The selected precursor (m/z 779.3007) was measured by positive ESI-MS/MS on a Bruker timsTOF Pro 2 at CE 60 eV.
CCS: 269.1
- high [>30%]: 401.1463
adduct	[2M+Na]+
formula	C20H21F3N2O2
precursor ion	C40H42F6N4NaO4+
